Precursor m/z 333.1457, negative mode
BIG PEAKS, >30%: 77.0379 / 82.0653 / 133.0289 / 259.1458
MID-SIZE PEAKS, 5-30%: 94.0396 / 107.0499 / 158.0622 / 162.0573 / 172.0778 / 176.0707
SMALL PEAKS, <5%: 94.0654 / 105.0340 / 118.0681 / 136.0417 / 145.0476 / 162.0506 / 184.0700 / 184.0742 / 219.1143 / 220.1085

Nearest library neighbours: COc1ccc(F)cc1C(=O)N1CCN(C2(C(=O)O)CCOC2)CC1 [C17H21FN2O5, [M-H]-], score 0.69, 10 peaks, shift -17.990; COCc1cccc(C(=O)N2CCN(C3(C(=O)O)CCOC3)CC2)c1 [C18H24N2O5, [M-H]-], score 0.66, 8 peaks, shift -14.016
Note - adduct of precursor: [M-H]-
Candidate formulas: C17H22N2O5 (+0.3 ppm), C9H24ClFN6O4 (-0.5 ppm), C12H22F4N2O4 (+4.2 ppm), C18H23FN2OS (+4.4 ppm), C13H23F5N2S (+8.3 ppm); 50 CHNOPSFCl formulas within 10 ppm
Top-ranked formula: C17H22N2O5
Which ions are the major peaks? 259.1458 C15H19N2O2-; 158.0622 C10H8NO-; 133.0289 C8H5O2-; 107.0499 C7H7O-; 82.0653 C5H8N-
Resolved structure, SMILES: COc1ccccc1C(=O)N1CCN(C2(C(=O)O)CCOC2)CC1
Which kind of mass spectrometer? Bruker timsTOF Pro 2
Energy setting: 40 eV
CCS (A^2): 203.7
